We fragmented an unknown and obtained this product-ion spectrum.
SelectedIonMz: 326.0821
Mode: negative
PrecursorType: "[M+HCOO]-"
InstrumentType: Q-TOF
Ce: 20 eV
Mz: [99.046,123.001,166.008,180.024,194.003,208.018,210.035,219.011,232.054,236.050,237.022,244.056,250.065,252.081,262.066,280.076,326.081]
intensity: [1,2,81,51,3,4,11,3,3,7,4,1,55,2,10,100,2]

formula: C12H15N3O3S
smiles: Cc1nsc2ncn(CC(O)C3(O)CCC3)c(=O)c12
